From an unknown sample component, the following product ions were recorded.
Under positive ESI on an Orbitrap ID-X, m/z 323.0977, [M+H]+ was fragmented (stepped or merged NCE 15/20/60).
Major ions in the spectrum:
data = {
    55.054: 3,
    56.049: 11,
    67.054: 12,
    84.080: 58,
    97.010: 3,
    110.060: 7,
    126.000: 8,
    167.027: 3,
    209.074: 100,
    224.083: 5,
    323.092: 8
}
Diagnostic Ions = 84.080 = tetrahydropyridinium (piperidine type)
Formula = C14H15FN4O2S
Smiles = O=C(Nc1cccs1)N1CCCC(Oc2ncc(F)cn2)C1
